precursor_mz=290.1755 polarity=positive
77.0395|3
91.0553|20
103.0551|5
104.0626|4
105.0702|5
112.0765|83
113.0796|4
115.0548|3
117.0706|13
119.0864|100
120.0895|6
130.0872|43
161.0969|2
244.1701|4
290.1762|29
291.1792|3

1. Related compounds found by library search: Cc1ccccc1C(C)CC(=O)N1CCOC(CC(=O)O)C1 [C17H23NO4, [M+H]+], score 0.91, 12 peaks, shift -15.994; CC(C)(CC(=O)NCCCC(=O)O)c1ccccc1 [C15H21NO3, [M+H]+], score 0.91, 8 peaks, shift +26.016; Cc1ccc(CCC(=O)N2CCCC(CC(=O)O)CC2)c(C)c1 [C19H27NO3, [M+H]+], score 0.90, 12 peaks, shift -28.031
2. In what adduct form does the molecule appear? [M+H]+
3. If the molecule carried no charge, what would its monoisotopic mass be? 289.1678
4. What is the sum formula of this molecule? C17H23NO3
5. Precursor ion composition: C17H24NO3+
6. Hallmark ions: 91.0553 = benzyl/tropylium, 77.0395 = phenyl
7. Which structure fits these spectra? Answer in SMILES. Cc1ccccc1C(C)CC(=O)NC1CCC(C(=O)O)C1
8. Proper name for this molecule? 3-[3-(2-methylphenyl)butanamido]cyclopentane-1-carboxylic acid
9. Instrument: Bruker timsTOF Pro 2
10. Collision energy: stepped 20/40/60 eV
11. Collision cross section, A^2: 169.7
